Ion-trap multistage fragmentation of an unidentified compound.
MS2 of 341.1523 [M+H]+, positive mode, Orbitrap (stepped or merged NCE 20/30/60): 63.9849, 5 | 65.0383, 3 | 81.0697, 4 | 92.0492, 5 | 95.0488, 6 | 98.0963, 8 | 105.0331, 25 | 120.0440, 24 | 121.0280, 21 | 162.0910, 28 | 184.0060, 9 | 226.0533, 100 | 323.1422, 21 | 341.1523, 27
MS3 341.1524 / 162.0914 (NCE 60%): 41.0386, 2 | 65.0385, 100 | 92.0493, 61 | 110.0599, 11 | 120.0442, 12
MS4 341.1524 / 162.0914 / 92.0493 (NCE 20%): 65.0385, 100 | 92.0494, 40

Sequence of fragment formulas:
C16H25N2O4S+, minus C6H13NO3S gives C10H12NO+, minus C4H6O gives C6H6N+
{"formula": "C16H24N2O4S", "smiles": "CC(C)NS(=O)(=O)c1ccc(C(=O)N2CCC(C)C(O)C2)cc1"}
